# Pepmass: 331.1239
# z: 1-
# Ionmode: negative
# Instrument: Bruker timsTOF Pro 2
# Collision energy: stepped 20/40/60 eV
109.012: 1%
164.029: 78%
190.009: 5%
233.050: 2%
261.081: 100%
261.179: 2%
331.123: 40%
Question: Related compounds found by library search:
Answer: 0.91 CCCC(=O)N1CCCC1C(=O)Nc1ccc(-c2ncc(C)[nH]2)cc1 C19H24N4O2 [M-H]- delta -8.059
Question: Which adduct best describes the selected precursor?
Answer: [M-H]-
Question: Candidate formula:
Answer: C16H20N4O2S
Question: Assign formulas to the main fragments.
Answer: 261.081 C12H13N4OS-, 190.009 C8H4N3OS-, 164.029 C7H6N3S-
Question: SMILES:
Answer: CCCC(=O)N1CCCC1C(=O)Nc1cc(-c2cccs2)n[nH]1
Question: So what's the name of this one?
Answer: 1-butanoyl-N-[3-(thiophen-2-yl)-1H-pyrazol-5-yl]pyrrolidine-2-carboxamide
